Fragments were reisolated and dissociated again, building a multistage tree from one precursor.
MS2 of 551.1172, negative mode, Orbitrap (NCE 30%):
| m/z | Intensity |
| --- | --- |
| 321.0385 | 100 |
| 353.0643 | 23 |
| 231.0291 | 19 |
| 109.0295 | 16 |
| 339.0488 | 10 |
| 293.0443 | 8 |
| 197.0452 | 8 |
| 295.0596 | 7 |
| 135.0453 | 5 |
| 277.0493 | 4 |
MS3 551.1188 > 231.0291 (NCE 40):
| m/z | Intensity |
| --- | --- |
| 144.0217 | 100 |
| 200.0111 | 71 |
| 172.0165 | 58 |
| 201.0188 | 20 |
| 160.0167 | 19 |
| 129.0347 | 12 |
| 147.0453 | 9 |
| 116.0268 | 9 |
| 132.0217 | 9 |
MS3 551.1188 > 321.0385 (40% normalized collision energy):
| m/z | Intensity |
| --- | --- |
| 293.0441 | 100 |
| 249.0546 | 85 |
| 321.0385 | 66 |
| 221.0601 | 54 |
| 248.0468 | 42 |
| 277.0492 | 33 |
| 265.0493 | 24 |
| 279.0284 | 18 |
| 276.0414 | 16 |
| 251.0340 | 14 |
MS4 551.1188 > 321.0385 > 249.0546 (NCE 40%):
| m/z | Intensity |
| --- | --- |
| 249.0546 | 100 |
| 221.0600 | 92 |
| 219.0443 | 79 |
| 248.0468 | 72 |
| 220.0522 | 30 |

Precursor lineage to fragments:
C28H23O12- -(C16H16O7)-> C12H7O5-
C28H23O12- -(C10H14O6)-> C18H9O6- -(C2O3)-> C16H9O3-
Adduct	[M-H]-
Formula	C28H24O12
Class	Phenylpropanoids and polyketides / 2-arylbenzofuran flavonoids
Np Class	Shikimates and Phenylpropanoids; Lignans; Neolignans
Smiles	COC(=O)C1c2c(C=CC(=O)OC(Cc3ccc(O)c(O)c3)C(=O)O)ccc(O)c2OC1c1ccc(O)c(O)c1
Name	Monomethyl lithospermate
